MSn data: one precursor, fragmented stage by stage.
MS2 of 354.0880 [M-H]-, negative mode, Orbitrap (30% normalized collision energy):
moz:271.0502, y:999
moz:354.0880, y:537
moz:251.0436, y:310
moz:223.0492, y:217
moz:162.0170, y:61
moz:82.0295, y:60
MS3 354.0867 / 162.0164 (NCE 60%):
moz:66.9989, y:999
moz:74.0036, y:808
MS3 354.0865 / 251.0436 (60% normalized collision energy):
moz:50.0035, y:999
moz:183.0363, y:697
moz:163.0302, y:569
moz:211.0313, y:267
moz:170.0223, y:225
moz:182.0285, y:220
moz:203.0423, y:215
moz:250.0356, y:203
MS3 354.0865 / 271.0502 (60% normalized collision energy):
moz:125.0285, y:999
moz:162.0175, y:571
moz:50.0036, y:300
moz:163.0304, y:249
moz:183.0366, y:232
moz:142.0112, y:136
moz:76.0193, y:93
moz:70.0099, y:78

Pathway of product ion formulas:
C16H12F4N3O2-, minus C4H6FNO gives C12H6F3N2O-
C16H12F4N3O2-, minus C4H5NO gives C12H7F4N2O-
Q: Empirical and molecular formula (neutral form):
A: C16H13F4N3O2
Q: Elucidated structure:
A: NC1(C(=O)Nc2ccc(Oc3ccc(C(F)(F)F)cn3)c(F)c2)CC1
